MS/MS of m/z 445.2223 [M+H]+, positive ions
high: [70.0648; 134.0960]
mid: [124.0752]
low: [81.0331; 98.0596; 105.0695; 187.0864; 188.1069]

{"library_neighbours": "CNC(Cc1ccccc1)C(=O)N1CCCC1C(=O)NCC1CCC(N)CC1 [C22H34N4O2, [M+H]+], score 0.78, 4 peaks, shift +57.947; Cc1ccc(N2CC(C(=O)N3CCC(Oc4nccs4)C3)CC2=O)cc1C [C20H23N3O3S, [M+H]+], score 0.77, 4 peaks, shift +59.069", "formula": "C26H28N4O3", "diagnostic_ions": "70.0648 = pyrrolinium (proline/pyrrolidine immonium)", "rdbe": "15", "groups": "amide, lactam, benzene ring, pyrrolidine", "name": "1-(3,4-DIMETHYLPHENYL)-4-{2-[3-(4-METHYLPHENYL)-1,2,4-OXADIAZOL-5-YL]PYRROLIDINE-1-CARBONYL}PYRROLIDIN-2-ONE", "smiles": "o1nc(-c2ccc(C)cc2)nc1C1CCCN1C(=O)C1CC(=O)N(c2ccc(C)c(C)c2)C1", "instrument": "Orbitrap ID-X", "collision_energy": "NCE 60%"}
